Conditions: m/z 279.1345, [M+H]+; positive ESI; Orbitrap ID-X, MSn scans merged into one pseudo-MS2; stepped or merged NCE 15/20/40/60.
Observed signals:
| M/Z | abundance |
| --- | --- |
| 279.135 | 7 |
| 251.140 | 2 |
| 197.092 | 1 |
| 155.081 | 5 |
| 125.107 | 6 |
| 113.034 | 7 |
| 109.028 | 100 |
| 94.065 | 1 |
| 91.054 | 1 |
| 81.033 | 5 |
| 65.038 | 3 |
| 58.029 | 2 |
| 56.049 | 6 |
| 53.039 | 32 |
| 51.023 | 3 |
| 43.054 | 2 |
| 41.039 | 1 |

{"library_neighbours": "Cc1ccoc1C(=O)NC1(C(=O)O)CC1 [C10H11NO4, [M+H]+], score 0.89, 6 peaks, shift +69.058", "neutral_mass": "278.1267", "formula": "C14H18N2O4", "fragments": "125.107 C7H13N2+, 109.028 C6H5O2+, 53.039 C4H5+", "rdbe": "7", "smiles": "CCCN(C(=O)c1occc1C)C1CC(=O)N(C)C1=O"}
